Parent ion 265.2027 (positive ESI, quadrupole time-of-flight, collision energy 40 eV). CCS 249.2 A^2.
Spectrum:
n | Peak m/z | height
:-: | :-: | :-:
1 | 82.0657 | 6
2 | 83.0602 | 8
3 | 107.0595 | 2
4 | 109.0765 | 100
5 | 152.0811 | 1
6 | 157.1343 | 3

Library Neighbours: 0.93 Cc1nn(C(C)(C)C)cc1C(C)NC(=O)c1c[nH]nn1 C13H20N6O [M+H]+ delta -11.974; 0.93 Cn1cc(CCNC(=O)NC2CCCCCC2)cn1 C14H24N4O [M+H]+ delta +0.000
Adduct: [M+H]+
Neutral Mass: 264.1950
Formula: C14H24N4O
Rdbe: 5
Smiles: O=C(NC1CCC(C)CC1)NC(C)c1cnn(C)c1
